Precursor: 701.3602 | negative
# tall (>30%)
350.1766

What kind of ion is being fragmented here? [2M-H]-. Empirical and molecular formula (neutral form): C22H25NO3. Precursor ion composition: C44H49N2O6-. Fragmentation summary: 350.1766 C22H24NO3-. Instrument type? Bruker timsTOF Pro 2. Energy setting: 20 eV. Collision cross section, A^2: 265.0.
